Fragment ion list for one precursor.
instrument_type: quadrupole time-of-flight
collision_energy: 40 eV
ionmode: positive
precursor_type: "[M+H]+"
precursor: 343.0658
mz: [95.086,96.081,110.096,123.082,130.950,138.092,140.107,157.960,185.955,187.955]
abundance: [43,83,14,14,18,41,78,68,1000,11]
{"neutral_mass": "342.0579", "formula": "C14H19BrN2O3", "groups": "carboxylic acid, amide, piperidine, aryl bromide", "smiles": "Cn1cc(Br)cc1C(=O)N1CCCC(CCC(=O)O)C1"}
